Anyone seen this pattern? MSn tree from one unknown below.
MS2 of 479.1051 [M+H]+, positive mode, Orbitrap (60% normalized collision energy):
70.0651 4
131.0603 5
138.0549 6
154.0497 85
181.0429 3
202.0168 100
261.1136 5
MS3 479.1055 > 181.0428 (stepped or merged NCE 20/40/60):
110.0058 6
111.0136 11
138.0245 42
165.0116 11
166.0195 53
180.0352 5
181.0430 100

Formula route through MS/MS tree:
C20H23N4O6S2+ -(C12H14N2O5S)-> C8H9N2OS+
- Determine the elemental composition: C20H22N4O6S2
- Suggested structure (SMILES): COC(=O)c1cc(S(=O)(=O)N2CCCC2C(=O)Nc2nc3ccc(OC)cc3s2)cn1C
